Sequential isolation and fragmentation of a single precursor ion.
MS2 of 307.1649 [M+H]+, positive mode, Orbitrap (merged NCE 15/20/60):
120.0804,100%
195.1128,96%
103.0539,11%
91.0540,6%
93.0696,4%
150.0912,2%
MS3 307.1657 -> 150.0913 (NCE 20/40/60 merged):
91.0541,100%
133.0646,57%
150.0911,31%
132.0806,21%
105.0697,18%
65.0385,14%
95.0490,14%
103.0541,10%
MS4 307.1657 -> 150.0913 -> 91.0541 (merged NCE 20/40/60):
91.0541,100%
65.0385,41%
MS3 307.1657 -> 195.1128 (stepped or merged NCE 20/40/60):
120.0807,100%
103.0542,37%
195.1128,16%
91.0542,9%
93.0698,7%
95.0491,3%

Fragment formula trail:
C16H23N2O4+ -(C7H11NO3)-> C9H12NO+ -(C2H5NO)-> C7H7+
C16H23N2O4+ -(C6H8O2)-> C10H15N2O2+
FORMULA	C16H22N2O4
SMILES	NC(=O)C(O)C(Cc1ccccc1)NC(=O)OC1CCCC1
